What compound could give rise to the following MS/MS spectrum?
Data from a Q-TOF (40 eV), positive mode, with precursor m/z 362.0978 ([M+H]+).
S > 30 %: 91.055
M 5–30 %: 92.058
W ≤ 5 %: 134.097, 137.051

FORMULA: C17H16FN3O3S
SMILES: N(C(C)c1nc(-c2ccc(F)cc2)no1)S(=O)(=O)Cc1ccccc1
NAME: N-{1-[3-(4-fluorophenyl)-1,2,4-oxadiazol-5-yl]ethyl}-1-phenylmethanesulfonamide
